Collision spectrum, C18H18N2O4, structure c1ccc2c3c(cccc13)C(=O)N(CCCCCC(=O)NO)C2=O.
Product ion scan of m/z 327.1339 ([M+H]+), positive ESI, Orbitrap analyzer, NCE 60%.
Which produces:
69.0698:8 79.0541:10 96.0807:6 155.0491:10 170.0601:5 180.0445:100 198.0550:61 210.0551:47 228.0658:13
